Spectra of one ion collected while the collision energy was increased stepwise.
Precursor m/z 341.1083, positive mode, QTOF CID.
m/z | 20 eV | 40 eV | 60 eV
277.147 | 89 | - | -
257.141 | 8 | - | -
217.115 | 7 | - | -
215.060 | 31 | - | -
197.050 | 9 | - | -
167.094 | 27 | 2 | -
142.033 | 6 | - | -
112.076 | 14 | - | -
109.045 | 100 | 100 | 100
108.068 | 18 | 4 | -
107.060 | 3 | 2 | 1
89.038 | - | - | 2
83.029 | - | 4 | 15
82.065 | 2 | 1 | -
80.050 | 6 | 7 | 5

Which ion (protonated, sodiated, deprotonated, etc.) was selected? [M+H]+
Main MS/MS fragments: 109.045 C7H6F+; 108.068 C6H8N2+
What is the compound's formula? C14H17FN4O3S
Deduced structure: COC1CN(S(=O)(=O)Cc2ccc(F)cc2)CC1c1c[nH]nn1
Q: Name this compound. 4-[(3S,4S)-1-[(4-fluorophenyl)methanesulfonyl]-4-methoxypyrrolidin-3-yl]-1H-1,2,3-triazole
